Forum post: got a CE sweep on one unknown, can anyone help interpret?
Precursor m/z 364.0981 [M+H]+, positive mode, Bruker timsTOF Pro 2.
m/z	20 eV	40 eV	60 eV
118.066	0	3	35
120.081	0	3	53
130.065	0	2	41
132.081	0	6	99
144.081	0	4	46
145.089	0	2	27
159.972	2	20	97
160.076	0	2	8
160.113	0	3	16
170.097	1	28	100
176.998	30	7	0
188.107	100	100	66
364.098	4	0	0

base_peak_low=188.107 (C12H14NO+); base_peak_high=170.097 (C12H12N+)
fragments	188.107 C12H14NO+, 176.998 C6H7Cl2N2+, 170.097 C12H12N+, 160.113 C11H14N+, 159.972 C6H4Cl2N+, 145.089 C10H11N+, 144.081 C10H10N+, 132.081 C9H10N+
formula	C18H19Cl2N3O
smiles	CC(NCc1ncc(Cl)cc1Cl)c1cccc(N2CCCC2=O)c1
